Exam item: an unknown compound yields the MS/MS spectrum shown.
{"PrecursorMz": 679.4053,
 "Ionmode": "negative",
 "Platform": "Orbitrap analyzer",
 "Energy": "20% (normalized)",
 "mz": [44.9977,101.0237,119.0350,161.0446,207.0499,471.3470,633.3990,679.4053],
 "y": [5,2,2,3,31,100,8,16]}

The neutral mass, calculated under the [M+HCOO]- assumption, is 679.4053 - 44.9982 = 634.4071 Da.
Accurate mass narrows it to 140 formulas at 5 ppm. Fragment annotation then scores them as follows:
C35H53F3N4O3 +0.2 ppm, 100%
C33H50N10O3 +0.6 ppm, 100%
C37H59FO5S +0.6 ppm, 100%
C26H56F2N6O9 -0.9 ppm, 100%
C36H58O9 -1.6 ppm, 100%
Candidate C36H58O9 preferred (-1.6 ppm, RDBE 8); candidates such as C33H50N10O3 achieve the same coverage only with more heteroatom kinds.
Here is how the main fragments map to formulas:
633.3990 C36H57O9-, loss of formic acid from the adduct (CH2O2)
471.3470 C30H47O4-, loss of C7H12O7
207.0499 C7H11O7-, loss of C30H48O4
44.9977 CHO2-, loss of C36H58O9
With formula C36H58O9, the structure that explains the spectrum is CC1(C)CCC2(C(=O)OC3OC(CO)C(O)C(O)C3O)CCC3(C)C(=CCC4C5(C)CCC(O)C(C)(CO)C5CCC43C)C2C1.
Isomeric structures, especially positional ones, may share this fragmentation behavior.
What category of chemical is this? Prenol lipids
